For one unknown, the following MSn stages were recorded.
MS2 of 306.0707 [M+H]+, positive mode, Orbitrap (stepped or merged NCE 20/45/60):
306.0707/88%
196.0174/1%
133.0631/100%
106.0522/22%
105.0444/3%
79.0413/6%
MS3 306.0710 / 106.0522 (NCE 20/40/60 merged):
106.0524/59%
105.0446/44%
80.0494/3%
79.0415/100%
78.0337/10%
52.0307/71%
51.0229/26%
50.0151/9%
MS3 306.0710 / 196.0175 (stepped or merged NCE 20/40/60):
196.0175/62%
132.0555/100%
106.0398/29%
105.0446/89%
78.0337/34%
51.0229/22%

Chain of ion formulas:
C14H13FN3O2S+, minus C7H7F gives C7H6N3O2S+
What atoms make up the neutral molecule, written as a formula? C14H12FN3O2S. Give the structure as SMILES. Cc1cc(F)ccc1S(=O)(=O)Nc1ccn2nccc2c1.
